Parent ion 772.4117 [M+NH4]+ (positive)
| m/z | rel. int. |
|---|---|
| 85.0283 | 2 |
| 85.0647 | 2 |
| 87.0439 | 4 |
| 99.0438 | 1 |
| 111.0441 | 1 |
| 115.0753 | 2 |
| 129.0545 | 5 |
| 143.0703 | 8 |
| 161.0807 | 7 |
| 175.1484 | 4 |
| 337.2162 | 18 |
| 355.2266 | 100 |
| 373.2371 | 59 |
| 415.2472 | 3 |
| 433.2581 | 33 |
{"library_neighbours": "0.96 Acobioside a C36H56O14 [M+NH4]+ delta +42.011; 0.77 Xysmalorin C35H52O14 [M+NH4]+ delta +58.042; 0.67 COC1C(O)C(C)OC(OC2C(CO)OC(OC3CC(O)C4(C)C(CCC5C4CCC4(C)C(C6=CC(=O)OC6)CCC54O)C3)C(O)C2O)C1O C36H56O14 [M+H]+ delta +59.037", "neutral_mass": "754.3776", "formula": "C38H58O15", "fragments": "433.2581 C25H37O6+; 373.2371 C23H33O4+; 355.2266 C23H31O3+; 337.2162 C23H29O2+; 161.0807 C7H13O4+; 143.0703 C7H11O3+; 129.0545 C6H9O3+; 87.0439 C4H7O2+", "class": "Steroid lactones", "smiles": "COC1C(O)C(C)OC(OC2C(CO)OC(OC3CC4CCC5C(CCC6(C)C(C7=CC(=O)OC7)CCC56O)C4(C)C(OC(C)=O)C3)C(O)C2O)C1O", "instrument": "Orbitrap ID-X", "collision_energy": "NCE 20%"}
